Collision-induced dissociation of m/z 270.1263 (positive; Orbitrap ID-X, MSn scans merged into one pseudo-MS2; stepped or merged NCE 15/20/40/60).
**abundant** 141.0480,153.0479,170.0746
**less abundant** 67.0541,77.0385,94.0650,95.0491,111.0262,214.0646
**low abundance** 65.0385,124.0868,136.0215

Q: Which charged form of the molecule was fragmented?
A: [M+H]+
Q: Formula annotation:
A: C12H19N3O2S
Q: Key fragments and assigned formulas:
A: 214.0646 C8H12N3O2S+, 170.0746 C7H12N3S+, 153.0479 C7H9N2S+, 141.0480 C6H9N2S+, 94.0650 C6H8N+
Q: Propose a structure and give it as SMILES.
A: CC(C)(C)OC(=O)N1CCCC1c1csc(N)n1
